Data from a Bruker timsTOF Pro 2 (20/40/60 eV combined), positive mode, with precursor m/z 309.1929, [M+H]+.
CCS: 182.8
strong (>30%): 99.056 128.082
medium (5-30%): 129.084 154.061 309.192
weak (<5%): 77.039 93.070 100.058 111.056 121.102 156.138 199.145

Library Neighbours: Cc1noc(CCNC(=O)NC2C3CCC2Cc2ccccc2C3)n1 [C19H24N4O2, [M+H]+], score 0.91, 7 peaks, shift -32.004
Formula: C15H24N4O3
Fragments: 154.061 C6H8N3O2+; 128.082 C5H10N3O+; 99.056 C4H7N2O+
Smiles: Cc1noc(CCNC(=O)NC2CC3(COC(C)(C)C3)C2)n1
Name: 3-{7,7-dimethyl-6-oxaspiro[3.4]octan-2-yl}-1-[2-(3-methyl-1,2,4-oxadiazol-5-yl)ethyl]urea
